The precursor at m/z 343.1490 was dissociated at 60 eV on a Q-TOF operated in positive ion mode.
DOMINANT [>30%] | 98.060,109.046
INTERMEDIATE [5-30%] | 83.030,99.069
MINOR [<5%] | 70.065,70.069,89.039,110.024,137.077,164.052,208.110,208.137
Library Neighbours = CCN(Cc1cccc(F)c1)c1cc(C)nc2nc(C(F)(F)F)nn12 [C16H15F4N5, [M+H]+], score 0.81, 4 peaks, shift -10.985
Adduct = [M+H]+
Neutral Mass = 342.1413
Formula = C16H23FN2O3S
Diagnostic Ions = 109.046 = fluorobenzyl
Smiles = CC(Cc1ccccc1F)C(=O)NCCN1CCS(=O)(=O)CC1
